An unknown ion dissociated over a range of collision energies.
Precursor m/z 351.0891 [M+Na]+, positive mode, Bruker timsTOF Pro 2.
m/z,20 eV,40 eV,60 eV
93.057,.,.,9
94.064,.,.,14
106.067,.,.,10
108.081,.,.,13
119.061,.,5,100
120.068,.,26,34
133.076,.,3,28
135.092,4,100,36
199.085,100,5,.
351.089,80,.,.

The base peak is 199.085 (C10H12N2NaO+) when the collision energy is low and 119.061 (C7H7N2+) when it is high.
FRAGMENTS: 199.085 C10H12N2NaO+; 135.092 C8H11N2+; 133.076 C8H9N2+; 120.068 C7H8N2+; 119.061 C7H7N2+; 108.081 C7H10N+; 94.064 C6H8N+
FORMULA: C16H16N4O2S
SMILES: CC(=O)N(C)c1ccccc1NCc1noc(-c2ccsc2)n1
